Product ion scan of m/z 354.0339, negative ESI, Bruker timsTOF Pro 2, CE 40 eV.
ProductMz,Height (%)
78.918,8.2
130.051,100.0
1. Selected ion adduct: [M-H]-
2. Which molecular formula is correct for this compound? C15H18BrNO4
3. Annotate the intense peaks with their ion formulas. 130.051 C5H8NO3-, 78.918 Br-
4. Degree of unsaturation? 7
5. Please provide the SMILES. CC(CC(=O)N1CCOC(C(=O)O)C1)c1ccccc1Br
